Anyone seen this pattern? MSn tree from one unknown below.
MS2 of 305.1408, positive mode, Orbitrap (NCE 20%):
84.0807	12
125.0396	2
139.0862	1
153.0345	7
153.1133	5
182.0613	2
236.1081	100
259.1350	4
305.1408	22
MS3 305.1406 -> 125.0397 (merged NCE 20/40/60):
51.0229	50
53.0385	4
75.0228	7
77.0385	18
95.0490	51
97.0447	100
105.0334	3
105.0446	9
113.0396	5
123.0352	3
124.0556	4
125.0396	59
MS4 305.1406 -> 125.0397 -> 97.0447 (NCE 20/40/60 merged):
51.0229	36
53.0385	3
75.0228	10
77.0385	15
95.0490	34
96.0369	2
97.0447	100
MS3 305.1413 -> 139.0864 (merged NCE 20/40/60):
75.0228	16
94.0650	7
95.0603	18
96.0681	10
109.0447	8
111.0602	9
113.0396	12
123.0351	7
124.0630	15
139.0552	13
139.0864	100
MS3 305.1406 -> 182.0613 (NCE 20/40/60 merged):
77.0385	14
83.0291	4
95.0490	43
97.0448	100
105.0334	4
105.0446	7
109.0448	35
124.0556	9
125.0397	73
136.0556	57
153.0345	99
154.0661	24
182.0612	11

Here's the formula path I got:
C15H18FN4O2+ -(C8H12N4O)-> C7H6FO+ -(CO)-> C6H6F+
C15H18FN4O2+ -(C6H9N3)-> C9H9FNO2+
{"adduct": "[M+H]+", "formula": "C15H17FN4O2", "smiles": "O=C(O)C(c1ccccc1F)N1CCCC(n2cncn2)C1", "name": "2-(2-fluorophenyl)-2-[3-(1H-1,2,4-triazol-1-yl)piperidin-1-yl]acetic acid"}
